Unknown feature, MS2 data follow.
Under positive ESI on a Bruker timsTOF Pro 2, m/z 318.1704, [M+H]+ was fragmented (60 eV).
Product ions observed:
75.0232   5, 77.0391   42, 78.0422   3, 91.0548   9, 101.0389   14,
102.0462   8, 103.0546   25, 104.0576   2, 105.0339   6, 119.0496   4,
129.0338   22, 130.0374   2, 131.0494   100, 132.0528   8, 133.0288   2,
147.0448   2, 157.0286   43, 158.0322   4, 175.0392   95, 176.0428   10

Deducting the [M+H]+ adduct from the precursor gives 318.1704 - 1.0073 = 317.1631 Da.
10 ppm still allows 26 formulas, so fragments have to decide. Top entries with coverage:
C9H25FN5O4P +1.0 ppm, 46%
C18H23NO4 +1.3 ppm, 91%
C16H20FN5O -6.5 ppm, 58%
C14H19N7O2 +9.8 ppm, 68%
Given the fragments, C18H23NO4 is the most plausible formula (+1.3 ppm; RDBE 8).
Subformula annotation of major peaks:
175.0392 C10H7O3+, loss of C8H17NO
157.0286 C10H5O2+, loss of C8H19NO2
131.0494 C9H7O+, loss of C9H17NO3
103.0546 C8H7+, loss of C10H17NO4
77.0391 C6H5+, loss of C12H19NO4; phenyl
Structural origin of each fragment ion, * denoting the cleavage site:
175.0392 *Cc1ccc2oc(C(=O)O)cc2c1
157.0286 *Cc1ccc2oc(C(*)=O)cc2c1
131.0494 *Cc1ccc2oc(*)cc2c1
ID: CC(C)C1CN(Cc2ccc3oc(C(=O)O)cc3c2)CCCO1  FORMULA: C18H23NO4
